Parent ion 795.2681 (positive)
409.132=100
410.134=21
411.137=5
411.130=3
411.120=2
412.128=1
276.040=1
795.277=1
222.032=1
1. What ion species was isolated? [2M+Na]+
2. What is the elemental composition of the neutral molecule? C19H22N4O3S
3. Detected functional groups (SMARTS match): ester; amide; thioether; benzene ring; pyrimidine
4. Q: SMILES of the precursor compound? CCOC(=O)c1cnc(SC(C)C(=O)N2CCc3ccccc3C2)nc1N
5. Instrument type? Bruker timsTOF Pro 2
6. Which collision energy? 20/40/60 eV combined
7. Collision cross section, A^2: 264.3
